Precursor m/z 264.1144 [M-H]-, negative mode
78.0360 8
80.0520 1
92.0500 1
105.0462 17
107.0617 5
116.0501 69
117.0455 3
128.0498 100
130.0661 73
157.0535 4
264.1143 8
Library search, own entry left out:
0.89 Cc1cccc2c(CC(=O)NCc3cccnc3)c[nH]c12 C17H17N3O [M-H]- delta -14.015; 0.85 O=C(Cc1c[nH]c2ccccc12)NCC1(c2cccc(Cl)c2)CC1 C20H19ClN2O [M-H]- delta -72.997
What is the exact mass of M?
265.1215
Neutral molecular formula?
C16H15N3O
Common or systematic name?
2-(1H-indol-3-yl)-N-[(pyridin-2-yl)methyl]acetamide
Which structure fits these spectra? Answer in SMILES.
c1cccc2[nH]cc(CC(=O)NCc3ccccn3)c12
Instrument:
Bruker timsTOF Pro 2
Collision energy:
40 eV
Collision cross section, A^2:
160.8
